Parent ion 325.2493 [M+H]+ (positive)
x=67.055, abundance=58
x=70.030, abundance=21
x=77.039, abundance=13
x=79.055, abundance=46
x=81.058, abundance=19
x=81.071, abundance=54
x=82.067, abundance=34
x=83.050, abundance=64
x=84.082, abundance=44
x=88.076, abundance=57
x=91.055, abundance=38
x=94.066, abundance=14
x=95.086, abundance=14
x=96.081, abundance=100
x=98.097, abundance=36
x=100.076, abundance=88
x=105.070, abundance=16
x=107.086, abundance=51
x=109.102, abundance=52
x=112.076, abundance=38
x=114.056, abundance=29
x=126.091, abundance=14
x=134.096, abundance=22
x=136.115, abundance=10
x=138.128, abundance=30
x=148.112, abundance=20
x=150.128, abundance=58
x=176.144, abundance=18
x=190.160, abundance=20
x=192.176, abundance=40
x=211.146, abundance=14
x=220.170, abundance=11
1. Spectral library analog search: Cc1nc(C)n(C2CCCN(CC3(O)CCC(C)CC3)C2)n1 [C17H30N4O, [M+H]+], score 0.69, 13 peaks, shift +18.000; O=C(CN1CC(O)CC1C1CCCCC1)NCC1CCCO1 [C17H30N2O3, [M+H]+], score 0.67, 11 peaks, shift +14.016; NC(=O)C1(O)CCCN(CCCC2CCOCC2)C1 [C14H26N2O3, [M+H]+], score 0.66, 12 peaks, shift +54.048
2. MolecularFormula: C18H32N2O3
3. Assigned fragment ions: 150.128 C10H16N+; 100.076 C5H10NO+; 96.081 C6H10N+; 83.050 C5H7O+; 67.055 C5H7+
4. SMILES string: CC1CCC(O)(CN2CC(C)C(C(=O)N3CCOCC3)C2)CC1
5. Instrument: Bruker timsTOF Pro 2
6. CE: 60 eV
7. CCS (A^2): 182.6
